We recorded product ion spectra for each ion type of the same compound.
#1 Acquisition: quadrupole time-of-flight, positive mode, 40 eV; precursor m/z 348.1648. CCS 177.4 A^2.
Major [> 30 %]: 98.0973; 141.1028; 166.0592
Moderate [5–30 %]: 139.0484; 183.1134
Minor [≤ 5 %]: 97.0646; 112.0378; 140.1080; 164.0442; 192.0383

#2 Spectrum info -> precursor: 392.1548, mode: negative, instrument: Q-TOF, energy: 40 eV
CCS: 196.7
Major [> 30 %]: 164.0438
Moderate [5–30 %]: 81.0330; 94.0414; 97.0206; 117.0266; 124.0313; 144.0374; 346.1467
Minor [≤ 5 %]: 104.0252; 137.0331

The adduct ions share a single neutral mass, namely 347.1575 from 348.1648 as [M+H]+, 347.1566 from 392.1548 as [M+HCOO]-.
Formula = C14H20F3N5O2
Fragments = from the [M+H]+ precursor, 192.0383 C6H5F3N3O+, 183.1134 C9H15N2O2+, 166.0592 C5H7F3N3+, 141.1028 C7H13N2O+, 98.0973 C6H12N+
Smiles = CC(=O)N1CCC(CNC(=O)Nc2cnn(CC(F)(F)F)c2)CC1
